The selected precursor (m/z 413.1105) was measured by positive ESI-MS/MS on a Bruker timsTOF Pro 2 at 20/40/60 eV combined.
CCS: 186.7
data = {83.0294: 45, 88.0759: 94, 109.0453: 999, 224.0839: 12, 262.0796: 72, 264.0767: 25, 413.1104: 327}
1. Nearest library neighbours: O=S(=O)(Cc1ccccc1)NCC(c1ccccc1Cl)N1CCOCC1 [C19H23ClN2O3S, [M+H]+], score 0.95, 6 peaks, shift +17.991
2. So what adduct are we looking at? [M+H]+
3. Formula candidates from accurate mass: C19H22ClFN2O3S (+2.1 ppm), C18H11F3N8O (+5.9 ppm), C11H23ClF2N4O6S (+9.1 ppm); 243 CHNOPSFCl formulas within 10 ppm
4. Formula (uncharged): C19H22ClFN2O3S
5. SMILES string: C1COCCN1C(CNS(=O)(=O)Cc1ccc(F)cc1)c1ccccc1Cl
